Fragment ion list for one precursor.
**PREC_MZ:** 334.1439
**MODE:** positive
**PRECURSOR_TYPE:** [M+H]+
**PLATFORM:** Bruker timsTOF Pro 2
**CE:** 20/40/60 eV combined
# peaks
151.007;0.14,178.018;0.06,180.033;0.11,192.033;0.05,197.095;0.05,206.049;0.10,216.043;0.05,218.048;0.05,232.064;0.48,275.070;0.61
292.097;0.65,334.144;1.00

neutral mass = 333.1356
fragments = 292.097 C13H15ClN5O+; 275.070 C13H12ClN4O+; 232.064 C12H11ClN3+
neutral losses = C3H6 (propene) to 292.097
formula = C16H20ClN5O
rdbe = 9
smiles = Cc1c(Cl)cnc(N2CCC3C(C2)NC(=O)N3C(C)C)c1C#N
